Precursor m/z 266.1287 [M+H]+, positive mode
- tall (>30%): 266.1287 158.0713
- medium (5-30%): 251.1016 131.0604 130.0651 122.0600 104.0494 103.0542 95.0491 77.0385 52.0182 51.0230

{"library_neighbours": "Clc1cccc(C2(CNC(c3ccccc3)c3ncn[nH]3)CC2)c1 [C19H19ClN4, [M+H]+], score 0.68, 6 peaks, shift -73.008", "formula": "C16H15N3O", "fragments": "158.0713 C9H8N3+; 122.0600 C7H8NO+; 104.0494 C7H6N+; 95.0491 C6H7O+; 77.0385 C6H5+; 52.0182 C3H2N+", "diagnostic_ions": "77.0385 = phenyl", "smiles": "COc1ccc(Nc2ccn(-c3ccccc3)n2)cc1", "instrument": "Orbitrap ID-X, MSn scans merged into one pseudo-MS2", "collision_energy": "NCE 20/40/45/60 merged"}
